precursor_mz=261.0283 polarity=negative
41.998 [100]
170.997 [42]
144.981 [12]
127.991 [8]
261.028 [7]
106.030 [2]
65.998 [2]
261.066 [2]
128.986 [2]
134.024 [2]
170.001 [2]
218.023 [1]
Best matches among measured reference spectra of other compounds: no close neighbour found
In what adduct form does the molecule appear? [M-H]-
Which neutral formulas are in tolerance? C9H11ClN2O5 (-0.3 ppm), C10H15ClN2S2 (-3.6 ppm), C7H15FO5S2 (+4.1 ppm), C6H12ClFN2O6 (-4.6 ppm); 20 CHNOPSFCl formulas within 5 ppm
Anyone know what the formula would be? C9H11ClN2O5
Can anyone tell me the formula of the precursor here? C9H10ClN2O5-
Output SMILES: O=c1[nH]c(=O)n(C2CC(O)C(CO)O2)cc1Cl
Identified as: 5-Chloro-2'-deoxyuridine
Instrument: Orbitrap ID-X
Collision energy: 30% (normalized)
